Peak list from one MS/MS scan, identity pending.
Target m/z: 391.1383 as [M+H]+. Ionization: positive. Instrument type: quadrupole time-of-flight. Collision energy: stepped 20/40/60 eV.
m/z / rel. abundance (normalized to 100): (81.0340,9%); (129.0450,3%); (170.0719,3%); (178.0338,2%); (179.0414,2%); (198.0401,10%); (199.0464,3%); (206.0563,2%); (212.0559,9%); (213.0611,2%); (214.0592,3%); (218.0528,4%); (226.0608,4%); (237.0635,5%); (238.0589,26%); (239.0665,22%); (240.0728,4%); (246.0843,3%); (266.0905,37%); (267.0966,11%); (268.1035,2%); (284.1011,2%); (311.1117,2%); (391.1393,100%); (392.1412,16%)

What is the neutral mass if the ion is [M+H]+? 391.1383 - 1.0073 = 390.1310 Da.
Elemental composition C19H17F3N4O2 (+1.7 ppm, RDBE 12), picked from 146 formulas within 10 ppm.
My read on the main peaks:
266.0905 C13H11F3N3+, loss of C6H7NO2
238.0589 C11H7F3N3+, loss of C8H11NO2
237.0635 C12H8F3N2+, loss of C7H10N2O2
218.0528 C11H6F2N3+, loss of C8H12FNO2
214.0592 C9H7F3N3+, loss of C10H11NO2
198.0401 C9H5F3N2+, loss of C10H13N2O2
81.0340 C5H5O+, loss of C14H13F3N4O
Explained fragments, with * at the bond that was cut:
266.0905 *C1CCCN1c1nc(C(F)(F)F)nc2ccccc12
238.0589 *CCN(*)c1nc(C(F)(F)F)nc2ccccc12
214.0592 *N(*)c1nc(C(F)(F)F)nc2ccccc12
198.0401 *c1nc(C(F)(F)F)nc2ccccc12
Identified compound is N-[(furan-2-yl)methyl]-1-[2-(trifluoromethyl)quinazolin-4-yl]pyrrolidine-2-carboxamide; C19H17F3N4O2; O=C(NCc1ccco1)C1CCCN1c1nc(C(F)(F)F)nc2ccccc12
